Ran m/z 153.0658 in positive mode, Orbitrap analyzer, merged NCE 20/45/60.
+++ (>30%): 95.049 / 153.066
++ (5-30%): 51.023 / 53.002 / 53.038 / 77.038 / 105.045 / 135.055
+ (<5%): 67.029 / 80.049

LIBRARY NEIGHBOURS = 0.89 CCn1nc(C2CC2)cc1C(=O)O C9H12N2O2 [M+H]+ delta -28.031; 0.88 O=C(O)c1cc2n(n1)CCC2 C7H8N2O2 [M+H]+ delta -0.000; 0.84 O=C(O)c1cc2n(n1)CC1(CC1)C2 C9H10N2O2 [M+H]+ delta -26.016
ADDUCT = [M+H]+
NEUTRAL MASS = 152.0586
FORMULA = C7H8N2O2
FRAGMENTS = 135.055 C7H7N2O+; 105.045 C6H5N2+
SMILES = O=C(O)c1cc(C2CC2)[nH]n1
